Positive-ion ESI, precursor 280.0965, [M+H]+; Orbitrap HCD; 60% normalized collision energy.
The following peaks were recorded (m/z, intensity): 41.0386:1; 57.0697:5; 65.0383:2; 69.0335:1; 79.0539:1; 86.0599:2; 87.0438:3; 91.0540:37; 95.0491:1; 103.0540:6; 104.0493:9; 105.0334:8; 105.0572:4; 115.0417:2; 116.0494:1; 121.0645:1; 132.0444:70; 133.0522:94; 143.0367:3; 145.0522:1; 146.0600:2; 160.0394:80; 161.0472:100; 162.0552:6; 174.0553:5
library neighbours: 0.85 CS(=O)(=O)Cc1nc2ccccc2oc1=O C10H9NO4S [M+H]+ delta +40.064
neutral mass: 279.0895
formula: C17H13NO3
fragments: 162.0552 C9H8NO2+; 161.0472 C9H7NO2+; 160.0394 C9H6NO2+; 133.0522 C8H7NO+; 132.0444 C8H6NO+; 105.0334 C7H5O+; 103.0540 C8H7+; 91.0540 C7H7+
smiles: c1ccccc1C(=O)COc1cccc2c(=O)[nH]ccc12
